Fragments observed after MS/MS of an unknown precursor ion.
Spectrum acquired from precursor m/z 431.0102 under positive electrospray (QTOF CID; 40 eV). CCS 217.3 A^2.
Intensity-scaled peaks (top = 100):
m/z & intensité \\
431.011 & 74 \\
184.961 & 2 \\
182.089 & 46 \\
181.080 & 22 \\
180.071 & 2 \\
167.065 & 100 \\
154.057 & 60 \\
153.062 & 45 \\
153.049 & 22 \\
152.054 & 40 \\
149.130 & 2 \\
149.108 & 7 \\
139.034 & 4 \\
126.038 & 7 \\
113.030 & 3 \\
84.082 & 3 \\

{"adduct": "[M+H]+", "formula": "C16H19BrN2O3S2", "smiles": "C1(N(C)S(=O)(=O)c2ccc(Br)c(OC)c2)CCCc2nc(C)sc21", "name": "4-bromo-3-methoxy-N-methyl-N-(2-methyl-4,5,6,7-tetrahydro-1,3-benzothiazol-7-yl)benzene-1-sulfonamide"}
